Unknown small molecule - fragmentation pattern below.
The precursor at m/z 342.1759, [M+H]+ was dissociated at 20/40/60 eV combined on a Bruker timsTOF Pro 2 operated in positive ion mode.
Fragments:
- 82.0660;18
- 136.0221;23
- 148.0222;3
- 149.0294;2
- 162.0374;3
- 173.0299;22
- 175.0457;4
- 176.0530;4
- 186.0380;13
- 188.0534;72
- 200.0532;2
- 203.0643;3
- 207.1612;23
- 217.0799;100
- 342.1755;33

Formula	C18H23N5S
Smiles	CC(C)Cn1ncnc1CN1CCCC1c1nc2ccccc2s1
Name	2-(1-{[1-(2-methylpropyl)-1H-1,2,4-triazol-5-yl]methyl}pyrrolidin-2-yl)-1,3-benzothiazole
